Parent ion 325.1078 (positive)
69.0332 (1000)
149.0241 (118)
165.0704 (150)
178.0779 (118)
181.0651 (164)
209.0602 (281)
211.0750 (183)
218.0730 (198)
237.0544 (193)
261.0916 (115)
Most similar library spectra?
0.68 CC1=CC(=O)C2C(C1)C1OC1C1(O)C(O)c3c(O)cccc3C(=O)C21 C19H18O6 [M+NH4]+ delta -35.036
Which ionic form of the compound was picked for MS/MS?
[M+H-2H2O]+
What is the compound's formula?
C19H20O7
So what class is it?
Tetralins
Any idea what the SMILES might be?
C1(=O)c2cccc(O)c2C(O)C23OC12C1C(=O)CC(C)CC1(O)CC3O
Which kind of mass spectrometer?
Orbitrap ID-X
CE:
60% (normalized)
